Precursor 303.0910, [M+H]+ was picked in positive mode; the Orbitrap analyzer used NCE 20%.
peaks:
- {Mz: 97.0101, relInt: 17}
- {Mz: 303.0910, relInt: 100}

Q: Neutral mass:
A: 302.0837
Q: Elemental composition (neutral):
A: C14H14N4O2S
Q: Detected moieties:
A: pyridine, thiophene, pyrimidine
Q: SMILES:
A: Cn1c(=O)c2c(NCc3cccs3)ccnc2n(C)c1=O
